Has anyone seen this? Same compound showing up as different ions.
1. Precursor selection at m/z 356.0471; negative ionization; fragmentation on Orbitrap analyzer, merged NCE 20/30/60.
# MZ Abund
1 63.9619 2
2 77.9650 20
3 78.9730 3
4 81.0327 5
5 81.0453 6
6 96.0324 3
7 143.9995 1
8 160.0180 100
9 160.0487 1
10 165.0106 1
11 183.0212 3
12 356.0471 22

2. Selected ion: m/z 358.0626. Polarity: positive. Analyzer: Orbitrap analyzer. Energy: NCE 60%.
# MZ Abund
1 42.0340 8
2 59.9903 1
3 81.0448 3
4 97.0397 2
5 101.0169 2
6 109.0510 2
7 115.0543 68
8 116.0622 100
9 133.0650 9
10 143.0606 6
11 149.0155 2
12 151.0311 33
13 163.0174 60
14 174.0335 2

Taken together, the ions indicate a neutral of 357.0544 from 356.0471 as [M-H]-, 357.0553 from 358.0626 as [M+H]+.
{"formula": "C14H16ClN3O4S", "fragments": "from the [M+H]+ precursor, 151.0311 C9H8Cl+; 133.0650 C9H9O+; 116.0622 C9H8+; 115.0543 C9H7+; 42.0340 C2H4N+", "smiles": "Cn1cnc(S(=O)(=O)NCC(Cc2ccccc2Cl)C(=O)O)c1"}
